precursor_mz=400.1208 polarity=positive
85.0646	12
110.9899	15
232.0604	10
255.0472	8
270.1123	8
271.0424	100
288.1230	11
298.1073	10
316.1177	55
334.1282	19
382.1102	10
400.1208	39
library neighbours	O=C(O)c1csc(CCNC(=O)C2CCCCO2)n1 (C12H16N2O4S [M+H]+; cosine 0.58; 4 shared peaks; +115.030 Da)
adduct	[M+H]+
candidate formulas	C16H19ClF5N3O (-0.4 ppm), C21H21NO5S (-1.3 ppm), C13H20ClF2N5O5 (+3.6 ppm), C15H26ClNO7S (+4.2 ppm); 83 CHNOPSFCl formulas within 5 ppm
formula	C21H21NO5S
smiles	COc1cccc(C2C(C(=O)c3cccs3)=C(O)C(=O)N2CC2CCCO2)c1
instrument	Orbitrap ID-X
collision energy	20% (normalized)
